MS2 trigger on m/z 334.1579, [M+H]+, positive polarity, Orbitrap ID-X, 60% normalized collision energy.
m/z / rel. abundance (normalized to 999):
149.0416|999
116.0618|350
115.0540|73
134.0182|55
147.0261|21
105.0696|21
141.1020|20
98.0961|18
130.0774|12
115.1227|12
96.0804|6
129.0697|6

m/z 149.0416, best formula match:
C9H9S+
Neutral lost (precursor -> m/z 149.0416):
C8H15N3O2
Which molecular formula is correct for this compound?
C17H23N3O2S
Ring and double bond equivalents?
8
Which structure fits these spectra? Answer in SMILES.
NC(=O)NCC1CCCN(C(=O)C2CCSc3ccccc32)C1
